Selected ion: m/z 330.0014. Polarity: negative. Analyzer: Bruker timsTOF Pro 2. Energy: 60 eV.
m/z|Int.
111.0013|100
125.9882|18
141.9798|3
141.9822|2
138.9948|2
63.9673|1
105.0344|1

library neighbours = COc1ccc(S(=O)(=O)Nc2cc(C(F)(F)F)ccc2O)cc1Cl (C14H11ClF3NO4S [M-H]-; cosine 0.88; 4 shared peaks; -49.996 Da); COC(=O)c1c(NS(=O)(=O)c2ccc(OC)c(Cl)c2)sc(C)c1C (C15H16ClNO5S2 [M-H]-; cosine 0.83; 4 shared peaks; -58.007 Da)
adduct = [M-H]-
formula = C13H11ClFNO4S
fragments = 111.0013 C6H4Cl-
rdbe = 8
smiles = COc1ccc(S(=O)(=O)Nc2c(O)cccc2F)cc1Cl
